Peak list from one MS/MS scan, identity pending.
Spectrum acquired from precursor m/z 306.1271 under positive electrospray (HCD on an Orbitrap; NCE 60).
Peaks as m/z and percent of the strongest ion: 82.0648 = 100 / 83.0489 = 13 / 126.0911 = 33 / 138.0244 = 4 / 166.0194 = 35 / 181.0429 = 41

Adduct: [M+H]+
Neutral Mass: 305.1198
Formula: C15H19N3O2S
Groups: amide; methoxy; secondary amine; benzene ring; piperidine; thiazole
Smiles: C1(CC(=O)Nc2nc3ccc(OC)cc3s2)CCNCC1
